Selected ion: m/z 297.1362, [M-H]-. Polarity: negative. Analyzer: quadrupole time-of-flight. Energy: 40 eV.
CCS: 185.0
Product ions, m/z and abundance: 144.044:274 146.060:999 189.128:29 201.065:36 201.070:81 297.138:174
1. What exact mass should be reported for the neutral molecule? 298.1430
2. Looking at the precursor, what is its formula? C16H17N4O2-
3. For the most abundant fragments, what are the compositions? 201.065 C11H9N2O2-; 146.060 C9H8NO-; 144.044 C9H6NO-
4. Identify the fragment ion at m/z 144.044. C9H6NO-
5. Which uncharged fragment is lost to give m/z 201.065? C5H8N2
6. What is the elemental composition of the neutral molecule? C16H18N4O2
7. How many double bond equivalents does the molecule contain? 10
8. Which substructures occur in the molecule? amide; lactam; benzene ring; imidazole
9. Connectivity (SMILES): O=C1CCc2cc(C(=O)NCCCn3ccnc3)ccc2N1
